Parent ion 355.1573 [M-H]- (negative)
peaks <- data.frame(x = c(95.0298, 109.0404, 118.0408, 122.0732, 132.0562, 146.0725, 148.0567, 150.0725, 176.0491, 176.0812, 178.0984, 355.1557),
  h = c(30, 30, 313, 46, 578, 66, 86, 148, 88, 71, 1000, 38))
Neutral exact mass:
356.1649
Composition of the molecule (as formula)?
C19H21FN4O2
What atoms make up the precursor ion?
C19H20FN4O2-
Total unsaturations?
11
Please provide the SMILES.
O=C(Nc1cccnc1N1CCOCC1)NC1CC1c1cccc(F)c1
Name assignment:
3-[(1R,2S)-2-(3-fluorophenyl)cyclopropyl]-1-[2-(morpholin-4-yl)pyridin-3-yl]urea
MS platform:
Bruker timsTOF Pro 2
Collision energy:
stepped 20/40/60 eV
CCS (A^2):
200.6
